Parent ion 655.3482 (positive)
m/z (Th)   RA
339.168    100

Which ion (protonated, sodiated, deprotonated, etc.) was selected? [2M+Na]+. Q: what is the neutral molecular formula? C18H24N2O3. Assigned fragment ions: 339.168 C18H24N2NaO3+. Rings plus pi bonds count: 8. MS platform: Bruker timsTOF Pro 2. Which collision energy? 40 eV. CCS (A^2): 259.4.
